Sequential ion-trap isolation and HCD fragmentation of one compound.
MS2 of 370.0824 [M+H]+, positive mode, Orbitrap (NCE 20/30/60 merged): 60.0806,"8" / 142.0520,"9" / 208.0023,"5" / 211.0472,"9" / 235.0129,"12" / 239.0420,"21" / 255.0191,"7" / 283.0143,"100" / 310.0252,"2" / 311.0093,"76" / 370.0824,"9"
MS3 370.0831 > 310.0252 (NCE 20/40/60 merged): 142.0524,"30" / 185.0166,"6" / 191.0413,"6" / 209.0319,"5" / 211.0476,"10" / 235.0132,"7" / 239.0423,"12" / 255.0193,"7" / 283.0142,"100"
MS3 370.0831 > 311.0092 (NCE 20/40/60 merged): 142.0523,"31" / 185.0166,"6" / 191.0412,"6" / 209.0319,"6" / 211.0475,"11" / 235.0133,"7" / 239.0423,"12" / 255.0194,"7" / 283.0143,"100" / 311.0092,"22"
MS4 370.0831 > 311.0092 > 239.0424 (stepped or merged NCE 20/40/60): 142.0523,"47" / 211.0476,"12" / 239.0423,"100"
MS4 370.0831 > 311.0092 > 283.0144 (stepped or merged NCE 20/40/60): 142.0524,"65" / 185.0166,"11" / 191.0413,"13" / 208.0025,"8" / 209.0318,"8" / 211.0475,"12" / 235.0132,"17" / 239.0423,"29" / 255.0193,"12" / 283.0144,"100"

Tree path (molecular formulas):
C16H15F3N3O2S+ -(C3H8O)-> C13H7F3N3OS+
C16H15F3N3O2S+ -(C3H9N)-> C13H6F3N2O2S+ -(C2OS)-> C11H6F3N2O+
C16H15F3N3O2S+ -(C3H9N)-> C13H6F3N2O2S+ -(CO)-> C12H6F3N2OS+
{"formula": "C16H14F3N3O2S", "smiles": "CCCNC(=O)CSc1nc(-c2ccco2)cc(C(F)(F)F)c1C#N"}
